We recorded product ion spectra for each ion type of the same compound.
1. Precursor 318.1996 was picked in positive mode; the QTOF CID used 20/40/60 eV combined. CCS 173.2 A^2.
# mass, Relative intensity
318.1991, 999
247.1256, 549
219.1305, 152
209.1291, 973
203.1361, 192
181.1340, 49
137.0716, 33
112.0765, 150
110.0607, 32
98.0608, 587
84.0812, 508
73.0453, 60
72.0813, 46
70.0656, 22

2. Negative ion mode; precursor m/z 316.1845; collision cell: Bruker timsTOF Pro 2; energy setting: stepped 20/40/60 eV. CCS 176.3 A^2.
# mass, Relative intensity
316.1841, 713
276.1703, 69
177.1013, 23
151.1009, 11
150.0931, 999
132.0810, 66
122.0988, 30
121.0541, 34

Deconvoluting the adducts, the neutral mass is 317.1923 from 318.1996 as [M+H]+; 317.1918 from 316.1845 as [M-H]-.
formula: C15H25F2N3O2
fragments: from the [M+H]+ precursor, 247.1256 C11H17F2N2O2+, 209.1291 C11H17N2O2+, 203.1361 C10H17F2N2+, 98.0608 C5H8NO+, 84.0812 C5H10N+
smiles: C1(C(=O)NC(CC)C(F)F)CCCN(C(=O)N2CCCC2)C1
